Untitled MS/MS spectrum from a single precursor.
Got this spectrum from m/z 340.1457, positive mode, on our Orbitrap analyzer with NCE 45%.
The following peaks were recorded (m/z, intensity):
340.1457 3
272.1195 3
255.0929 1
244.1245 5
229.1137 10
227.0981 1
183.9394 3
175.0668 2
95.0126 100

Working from [M+H]+: M = 340.1457 - 1.0073 = 339.1384 Da.
Elemental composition C19H18FN3O2 (+0.3 ppm, RDBE 12), picked from 26 formulas within 5 ppm.
MS2 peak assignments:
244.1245 C14H15FN3+, loss of C5H4O2
229.1137 C14H14FN2+, loss of C5H5NO2
95.0126 C5H3O2+, loss of C14H16FN3
It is 3-[3-(4-FLUOROPHENYL)-1H-PYRAZOL-5-YL]-1-(FURAN-3-CARBONYL)PIPERIDINE, C19H18FN3O2; SMILES string O=C(c1ccoc1)N1CCCC(c2cc(-c3ccc(F)cc3)n[nH]2)C1.
